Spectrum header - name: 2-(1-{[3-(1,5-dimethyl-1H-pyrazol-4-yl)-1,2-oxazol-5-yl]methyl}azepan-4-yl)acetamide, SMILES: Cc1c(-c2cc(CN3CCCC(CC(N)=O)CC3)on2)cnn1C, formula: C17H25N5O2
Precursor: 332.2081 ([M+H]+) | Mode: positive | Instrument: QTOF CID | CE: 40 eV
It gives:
strong (>30%): 109.0771 137.0710 167.0799 196.1426 216.0934
